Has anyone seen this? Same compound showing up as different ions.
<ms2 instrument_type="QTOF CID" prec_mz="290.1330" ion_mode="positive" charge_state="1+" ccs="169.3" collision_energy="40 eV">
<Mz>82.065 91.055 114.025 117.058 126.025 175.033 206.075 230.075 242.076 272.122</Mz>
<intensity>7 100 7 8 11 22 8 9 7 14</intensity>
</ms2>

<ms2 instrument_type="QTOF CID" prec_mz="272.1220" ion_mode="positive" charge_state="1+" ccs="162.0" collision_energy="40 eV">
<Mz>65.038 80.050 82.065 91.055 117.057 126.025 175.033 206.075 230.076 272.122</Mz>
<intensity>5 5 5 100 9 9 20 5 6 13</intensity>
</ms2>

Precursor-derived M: 289.1257 from 290.1330 as [M+H]+; 289.1253 from 272.1220 as [M+H-H2O]+.
{"formula": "C15H19N3OS", "fragments": "from the [M+H]+ precursor, 272.122 C15H18N3S+, 230.075 C12H12N3S+, 175.033 C9H7N2S+, 126.025 C5H6N2S+, 91.055 C7H7+", "smiles": "CN(CC(O)C1CC1)c1nnc(Cc2ccccc2)s1"}
